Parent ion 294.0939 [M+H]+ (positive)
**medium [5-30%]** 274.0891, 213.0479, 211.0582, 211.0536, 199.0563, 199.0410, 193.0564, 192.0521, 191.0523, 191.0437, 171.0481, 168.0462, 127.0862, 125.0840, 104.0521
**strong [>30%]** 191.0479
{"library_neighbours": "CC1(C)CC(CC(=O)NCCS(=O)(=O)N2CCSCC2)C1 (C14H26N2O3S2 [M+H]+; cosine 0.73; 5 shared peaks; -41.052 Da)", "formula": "C10H19N3O3S2", "fragments": "211.0582 C6H15N2O2S2+, 191.0479 C6H11N2O3S+, 104.0521 C4H10NS+", "rdbe": "3", "smiles": "O=C(NCCS(=O)(=O)N1CCSCC1)NC1CC1", "instrument": "Bruker timsTOF Pro 2", "collision_energy": "20 eV"}
